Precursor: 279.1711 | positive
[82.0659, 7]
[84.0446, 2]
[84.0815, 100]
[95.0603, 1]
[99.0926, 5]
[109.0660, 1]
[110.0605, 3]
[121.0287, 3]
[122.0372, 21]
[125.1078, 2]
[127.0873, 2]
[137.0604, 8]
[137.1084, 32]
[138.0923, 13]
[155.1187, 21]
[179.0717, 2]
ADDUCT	[M+H]+
NEUTRAL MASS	278.1630
CANDIDATE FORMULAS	C15H22N2O3 (+2.8 ppm), C10H23ClN6O (+5.9 ppm), C9H23N6O2P (+6.5 ppm), C15H22F4 (-7.0 ppm); 13 CHNOPSFCl formulas within 10 ppm
FORMULA	C15H22N2O3
GROUPS	amide, methoxy, primary amine, benzene ring, piperidine
SMILES	COc1ccccc1OCCC(=O)N1CCCC(N)C1
NAME	1-(3-aminopiperidin-1-yl)-3-(2-methoxyphenoxy)propan-1-one
INSTRUMENT	Bruker timsTOF Pro 2
COLLISION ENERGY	40 eV
CCS	160.8
